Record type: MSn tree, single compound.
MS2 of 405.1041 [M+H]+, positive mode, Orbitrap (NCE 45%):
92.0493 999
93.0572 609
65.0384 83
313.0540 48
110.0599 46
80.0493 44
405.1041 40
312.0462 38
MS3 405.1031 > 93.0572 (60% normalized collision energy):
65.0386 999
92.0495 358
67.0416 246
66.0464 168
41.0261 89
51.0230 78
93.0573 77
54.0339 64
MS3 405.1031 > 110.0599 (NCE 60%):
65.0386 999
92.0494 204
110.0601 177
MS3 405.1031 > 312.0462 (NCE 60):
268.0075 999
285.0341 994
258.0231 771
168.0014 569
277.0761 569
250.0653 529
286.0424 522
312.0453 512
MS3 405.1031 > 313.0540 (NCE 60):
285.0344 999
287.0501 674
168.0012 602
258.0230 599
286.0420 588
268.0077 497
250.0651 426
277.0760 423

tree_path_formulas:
C21H15ClFN6+ -(C6H7N)-> C15H8ClFN5+
- Top-ranked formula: C21H14ClFN6
- What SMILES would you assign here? N#Cc1cnc2cnc(NCc3cccnc3)cc2c1Nc1ccc(F)c(Cl)c1
- Name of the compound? Tpl2 Kinase Inhibitor
